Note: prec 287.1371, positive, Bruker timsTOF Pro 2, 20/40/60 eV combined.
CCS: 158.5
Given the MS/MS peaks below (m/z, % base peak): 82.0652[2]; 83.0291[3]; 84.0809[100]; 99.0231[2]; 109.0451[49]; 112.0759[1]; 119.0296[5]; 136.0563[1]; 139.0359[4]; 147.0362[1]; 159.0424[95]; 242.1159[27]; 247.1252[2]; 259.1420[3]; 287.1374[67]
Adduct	[M+H]+
Formula	C14H17F3N2O
Smiles	c1ccc(C(F)(F)F)c(CNC2CCCCNC2=O)c1
